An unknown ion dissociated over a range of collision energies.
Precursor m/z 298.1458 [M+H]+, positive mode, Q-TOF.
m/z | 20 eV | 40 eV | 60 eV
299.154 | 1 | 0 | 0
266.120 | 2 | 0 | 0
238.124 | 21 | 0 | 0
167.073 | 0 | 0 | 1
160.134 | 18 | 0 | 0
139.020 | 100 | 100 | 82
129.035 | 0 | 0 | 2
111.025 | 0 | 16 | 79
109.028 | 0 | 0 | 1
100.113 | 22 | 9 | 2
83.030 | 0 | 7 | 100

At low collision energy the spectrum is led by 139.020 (C7H4FO2+); at high energy, 83.030 (C5H4F+) takes over.
State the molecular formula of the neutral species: C15H20FNO4
Annotation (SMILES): Fc1cc(C(=O)NC(CC(C)CC)C(=O)OC)ccc1O
